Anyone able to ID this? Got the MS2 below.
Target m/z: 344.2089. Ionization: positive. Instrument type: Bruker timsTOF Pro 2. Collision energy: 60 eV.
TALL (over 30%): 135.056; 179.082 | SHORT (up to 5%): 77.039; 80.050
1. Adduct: [M+H]+
2. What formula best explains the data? C18H25N5O2
3. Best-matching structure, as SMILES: C1CN(C(=O)c2n[nH]c3c2CC(C)OC3C)CCC1n1ccc(C)n1
